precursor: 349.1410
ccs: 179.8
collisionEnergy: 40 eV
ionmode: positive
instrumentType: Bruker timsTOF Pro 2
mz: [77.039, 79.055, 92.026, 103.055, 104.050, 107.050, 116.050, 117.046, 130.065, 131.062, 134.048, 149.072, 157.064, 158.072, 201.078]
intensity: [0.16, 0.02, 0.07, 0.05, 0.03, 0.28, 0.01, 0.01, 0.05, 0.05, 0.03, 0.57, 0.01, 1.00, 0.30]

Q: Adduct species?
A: [M+H]+
Q: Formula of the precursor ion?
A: C18H17N6O2+
Q: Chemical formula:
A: C18H16N6O2
Q: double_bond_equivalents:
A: 14
Q: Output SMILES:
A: c1(-c2cccc(OC)c2)noc(NCc2cccc(-c3nnc[nH]3)c2)n1
Q: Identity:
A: 3-(3-methoxyphenyl)-N-{[3-(4H-1,2,4-triazol-3-yl)phenyl]methyl}-1,2,4-oxadiazol-5-amine
